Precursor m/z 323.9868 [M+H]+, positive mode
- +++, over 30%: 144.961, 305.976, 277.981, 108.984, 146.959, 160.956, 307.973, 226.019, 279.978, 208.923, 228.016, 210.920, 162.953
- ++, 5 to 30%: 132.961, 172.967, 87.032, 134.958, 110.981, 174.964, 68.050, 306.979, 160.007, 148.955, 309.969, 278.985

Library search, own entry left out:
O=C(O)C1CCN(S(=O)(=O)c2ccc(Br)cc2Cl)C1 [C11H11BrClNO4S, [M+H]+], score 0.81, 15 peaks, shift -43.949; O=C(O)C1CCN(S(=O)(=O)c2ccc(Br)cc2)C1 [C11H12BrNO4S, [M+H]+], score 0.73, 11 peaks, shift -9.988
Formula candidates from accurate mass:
C9H3FN7O2PS (+1.4 ppm), C11H11Cl2NO4S (+2.9 ppm), C11HF3N5O2P (-7.7 ppm); 76 CHNOPSFCl formulas within 10 ppm
Which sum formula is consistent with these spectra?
C11H11Cl2NO4S
Which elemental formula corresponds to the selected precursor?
C11H12Cl2NO4S+
What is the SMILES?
O=C(O)C1CCN(S(=O)(=O)c2c(Cl)cccc2Cl)C1
Instrument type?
Bruker timsTOF Pro 2
Which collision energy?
stepped 20/40/60 eV
CCS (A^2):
157.9
